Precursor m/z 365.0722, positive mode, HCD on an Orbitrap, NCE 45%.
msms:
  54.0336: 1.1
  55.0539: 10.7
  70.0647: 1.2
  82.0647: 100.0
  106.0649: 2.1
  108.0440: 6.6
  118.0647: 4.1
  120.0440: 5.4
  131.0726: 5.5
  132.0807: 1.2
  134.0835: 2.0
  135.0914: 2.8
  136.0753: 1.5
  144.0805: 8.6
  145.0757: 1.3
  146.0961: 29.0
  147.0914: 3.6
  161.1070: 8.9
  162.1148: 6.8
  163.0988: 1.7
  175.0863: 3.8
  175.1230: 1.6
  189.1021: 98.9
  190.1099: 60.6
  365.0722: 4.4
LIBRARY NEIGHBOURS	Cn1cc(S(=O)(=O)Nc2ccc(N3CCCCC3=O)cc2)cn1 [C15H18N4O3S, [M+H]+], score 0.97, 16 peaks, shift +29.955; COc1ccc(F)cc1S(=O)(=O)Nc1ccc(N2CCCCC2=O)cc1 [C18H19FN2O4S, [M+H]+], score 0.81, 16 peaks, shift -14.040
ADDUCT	[M+H]+
NEUTRAL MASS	364.0648
FORMULA	C17H17ClN2O3S
PRECURSOR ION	C17H18ClN2O3S+
SMILES	O=C1CCCCN1c1ccc(NS(=O)(=O)c2ccccc2Cl)cc1
